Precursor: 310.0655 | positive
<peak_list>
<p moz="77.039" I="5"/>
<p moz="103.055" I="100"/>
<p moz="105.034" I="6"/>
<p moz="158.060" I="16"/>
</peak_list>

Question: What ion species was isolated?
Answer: [M+H]+
Question: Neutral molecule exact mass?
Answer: 309.0572
Question: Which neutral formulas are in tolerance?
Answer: C14H5F2N7 (+2.5 ppm), C16H11N3O2S (+3.3 ppm), C11H9F2N7S (-8.4 ppm); 66 CHNOPSFCl formulas within 10 ppm
Question: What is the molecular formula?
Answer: C16H11N3O2S
Question: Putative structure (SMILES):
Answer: O=c1c2sccc2ncn1Cc1ncc(-c2ccccc2)o1
Question: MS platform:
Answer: Bruker timsTOF Pro 2
Question: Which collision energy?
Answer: 40 eV
Question: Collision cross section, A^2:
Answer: 172.3
